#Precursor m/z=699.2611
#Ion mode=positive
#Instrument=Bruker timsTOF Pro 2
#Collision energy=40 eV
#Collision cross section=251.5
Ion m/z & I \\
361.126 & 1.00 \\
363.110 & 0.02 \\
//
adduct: [2M+Na]+
neutral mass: 338.1354
formula: C16H17F3N4O
